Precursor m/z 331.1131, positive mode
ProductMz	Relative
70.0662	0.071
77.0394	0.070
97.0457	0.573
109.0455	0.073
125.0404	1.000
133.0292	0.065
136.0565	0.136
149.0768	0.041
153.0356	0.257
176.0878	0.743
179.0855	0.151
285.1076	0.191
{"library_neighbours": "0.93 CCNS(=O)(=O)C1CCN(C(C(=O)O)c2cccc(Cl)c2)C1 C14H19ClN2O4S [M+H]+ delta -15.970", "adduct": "[M+H]+", "formula": "C14H19FN2O4S", "fragments": "285.1076 C13H18FN2O2S+; 176.0878 C11H11FN+; 153.0356 C8H6FO2+; 136.0565 C8H7FN+; 125.0404 C7H6FO+; 109.0455 C7H6F+; 97.0457 C6H6F+; 70.0662 C4H8N+", "smiles": "CCNS(=O)(=O)C1CCN(C(C(=O)O)c2ccccc2F)C1", "instrument": "Bruker timsTOF Pro 2", "collision_energy": "40 eV", "ccs": "169.3"}
